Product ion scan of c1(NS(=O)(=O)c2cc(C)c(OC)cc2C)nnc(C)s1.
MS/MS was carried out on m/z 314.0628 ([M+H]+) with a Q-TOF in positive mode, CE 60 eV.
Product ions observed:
77.0394 (48), 79.0552 (25), 91.0547 (100), 103.0547 (29), 105.0705 (16), 119.0498 (6), 120.0576 (17), 135.0812 (10)
